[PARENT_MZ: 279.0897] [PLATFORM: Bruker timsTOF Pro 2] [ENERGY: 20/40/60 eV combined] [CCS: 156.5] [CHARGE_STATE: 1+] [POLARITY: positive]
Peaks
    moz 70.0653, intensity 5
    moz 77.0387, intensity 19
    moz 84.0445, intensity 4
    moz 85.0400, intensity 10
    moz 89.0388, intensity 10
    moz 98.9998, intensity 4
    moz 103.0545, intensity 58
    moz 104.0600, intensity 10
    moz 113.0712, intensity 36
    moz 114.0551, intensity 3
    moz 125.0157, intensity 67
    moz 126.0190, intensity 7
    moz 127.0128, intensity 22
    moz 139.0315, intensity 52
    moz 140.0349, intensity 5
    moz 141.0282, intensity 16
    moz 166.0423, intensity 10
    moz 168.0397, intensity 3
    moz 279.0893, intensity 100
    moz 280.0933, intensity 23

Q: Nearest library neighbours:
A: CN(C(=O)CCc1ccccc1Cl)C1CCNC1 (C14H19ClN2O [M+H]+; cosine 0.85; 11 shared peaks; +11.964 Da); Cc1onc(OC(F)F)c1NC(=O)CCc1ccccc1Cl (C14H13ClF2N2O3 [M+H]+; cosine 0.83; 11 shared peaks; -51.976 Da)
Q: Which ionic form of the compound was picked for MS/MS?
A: [M+H-CH3OH]+
Q: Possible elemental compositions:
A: C15H19ClN2O3 (+0.7 ppm), C14H11FN8 (-1.4 ppm), C11H20F2N4S2 (-3.6 ppm), C9H20ClN6O2P (+4.0 ppm), C11H23N2O4PS (-9.6 ppm); 44 CHNOPSFCl formulas within 10 ppm
Q: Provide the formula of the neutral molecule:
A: C15H19ClN2O3
Q: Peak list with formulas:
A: 166.0423 C9H9ClN+, 139.0315 C8H8Cl+, 125.0157 C7H6Cl+, 113.0712 C5H9N2O+, 103.0545 C8H7+, 89.0388 C7H5+, 85.0400 C3H5N2O+, 77.0387 C6H5+
Q: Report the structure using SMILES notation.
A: COC(=O)N1CCC(NC(=O)CCc2cccc(Cl)c2)C1
Q: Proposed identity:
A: methyl 3-[3-(3-chlorophenyl)propanamido]pyrrolidine-1-carboxylate
